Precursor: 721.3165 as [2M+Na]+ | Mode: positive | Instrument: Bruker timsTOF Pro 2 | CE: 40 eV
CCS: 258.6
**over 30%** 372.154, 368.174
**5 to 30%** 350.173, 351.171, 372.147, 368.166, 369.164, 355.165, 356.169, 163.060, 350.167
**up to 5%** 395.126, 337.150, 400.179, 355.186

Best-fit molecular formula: C17H23N3O5. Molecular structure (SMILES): N(Cc1ccc(C(=O)N(CCC(=O)O)CC2CCCO2)cc1)C(N)=O. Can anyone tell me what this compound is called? 3-(1-{4-[(carbamoylamino)methyl]phenyl}-N-[(oxolan-2-yl)methyl]formamido)propanoic acid.
